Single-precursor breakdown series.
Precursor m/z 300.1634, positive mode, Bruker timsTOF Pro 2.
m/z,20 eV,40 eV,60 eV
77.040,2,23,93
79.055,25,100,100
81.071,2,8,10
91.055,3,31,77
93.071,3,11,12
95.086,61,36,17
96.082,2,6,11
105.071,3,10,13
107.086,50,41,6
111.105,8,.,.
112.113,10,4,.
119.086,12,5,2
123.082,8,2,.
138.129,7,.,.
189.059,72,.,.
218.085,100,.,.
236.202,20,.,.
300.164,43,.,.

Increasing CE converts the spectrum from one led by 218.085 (C9H16NO3S+) to one led by 79.055 (C6H7+).
Adduct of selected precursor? [M+H]+. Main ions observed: 218.085 C9H16NO3S+, 189.059 C8H13O3S+, 107.086 C8H11+, 105.071 C8H9+, 96.082 C6H10N+, 95.086 C7H11+, 93.071 C7H9+, 91.055 C7H7+. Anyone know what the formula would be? C15H25NO3S. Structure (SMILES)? C1CCC12CCC(CS(=O)(=O)N1CCC(C)=C(C)C1)O2.
